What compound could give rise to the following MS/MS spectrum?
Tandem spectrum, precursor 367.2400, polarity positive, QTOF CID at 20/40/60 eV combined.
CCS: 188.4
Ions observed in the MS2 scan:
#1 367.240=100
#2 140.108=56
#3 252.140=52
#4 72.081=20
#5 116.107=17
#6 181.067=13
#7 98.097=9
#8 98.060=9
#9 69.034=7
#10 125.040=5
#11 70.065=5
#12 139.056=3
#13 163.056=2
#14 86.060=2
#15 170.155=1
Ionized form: [M+H]+. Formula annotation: C20H31FN2O3. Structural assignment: CC1CN(C(C)(C)CNC(=O)CCCOc2ccccc2F)CC(C)O1.
